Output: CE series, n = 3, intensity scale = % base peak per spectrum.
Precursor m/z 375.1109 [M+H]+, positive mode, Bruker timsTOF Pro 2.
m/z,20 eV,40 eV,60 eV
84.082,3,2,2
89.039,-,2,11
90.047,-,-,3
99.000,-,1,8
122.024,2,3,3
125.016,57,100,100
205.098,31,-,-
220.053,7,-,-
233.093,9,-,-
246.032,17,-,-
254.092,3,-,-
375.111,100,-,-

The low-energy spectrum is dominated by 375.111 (C19H20ClN2O4+), the high-energy spectrum by 125.016 (C7H6Cl+).
1. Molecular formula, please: C19H19ClN2O4
2. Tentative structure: O=C(NC1(C(=O)O)CCCC1)c1ccc(=O)n(Cc2ccccc2Cl)c1
3. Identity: 1-{1-[(2-chlorophenyl)methyl]-6-oxo-1,6-dihydropyridine-3-amido}cyclopentane-1-carboxylic acid
